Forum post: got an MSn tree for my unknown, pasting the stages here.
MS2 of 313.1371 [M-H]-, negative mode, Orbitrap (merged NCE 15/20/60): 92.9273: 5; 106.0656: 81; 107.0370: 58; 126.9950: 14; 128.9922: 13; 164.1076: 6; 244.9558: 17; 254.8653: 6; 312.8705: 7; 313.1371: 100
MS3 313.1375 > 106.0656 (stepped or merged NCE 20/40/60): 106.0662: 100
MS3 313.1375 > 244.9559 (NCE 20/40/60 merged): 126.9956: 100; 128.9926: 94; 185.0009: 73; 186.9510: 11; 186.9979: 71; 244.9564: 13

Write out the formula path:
C18H21N2OS- -(C11H13NOS)-> C7H8N-
FORMULA	C18H22N2OS
SMILES	CCCCOc1ccc(NC(=S)Nc2ccc(C)cc2)cc1
